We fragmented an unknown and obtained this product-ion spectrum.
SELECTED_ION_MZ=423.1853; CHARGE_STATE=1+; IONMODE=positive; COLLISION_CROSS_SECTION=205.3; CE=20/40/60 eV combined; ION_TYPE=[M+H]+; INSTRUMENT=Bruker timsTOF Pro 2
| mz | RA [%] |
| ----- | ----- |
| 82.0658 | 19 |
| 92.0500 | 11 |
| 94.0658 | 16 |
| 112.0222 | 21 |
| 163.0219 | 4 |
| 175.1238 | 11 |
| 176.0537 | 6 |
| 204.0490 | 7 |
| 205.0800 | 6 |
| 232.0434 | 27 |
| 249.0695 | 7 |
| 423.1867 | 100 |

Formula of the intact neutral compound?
C23H26N4O2S
SMILES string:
Cc1nc(COc2cccc(C(=O)NC3CCN(Cc4cccnc4)CC3)c2)cs1
